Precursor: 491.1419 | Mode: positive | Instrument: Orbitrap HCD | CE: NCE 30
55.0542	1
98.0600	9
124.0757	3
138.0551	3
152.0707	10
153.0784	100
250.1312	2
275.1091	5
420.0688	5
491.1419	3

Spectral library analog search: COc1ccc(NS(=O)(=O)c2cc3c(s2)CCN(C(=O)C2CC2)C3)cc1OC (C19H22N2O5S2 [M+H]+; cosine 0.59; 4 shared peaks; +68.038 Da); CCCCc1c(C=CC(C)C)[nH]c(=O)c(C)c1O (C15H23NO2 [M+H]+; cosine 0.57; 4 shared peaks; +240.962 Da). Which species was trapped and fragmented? [M+H]+. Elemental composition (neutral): C22H26N4O5S2. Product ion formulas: 420.0688 C18H18N3O5S2+; 153.0784 C8H11NO2+; 152.0707 C8H10NO2+; 98.0600 C5H8NO+. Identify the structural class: Benzenoids > Benzene and substituted derivatives > Sulfanilides. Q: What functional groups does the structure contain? amide; methoxy; aniline nitrogen; sulfonamide; benzene ring; pyrrolidine; thiazole. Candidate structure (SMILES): COc1ccc(NS(=O)(=O)c2cc(-c3nc(C)c(C(=O)N4CCCC4)s3)n(C)c2)c(OC)c1.
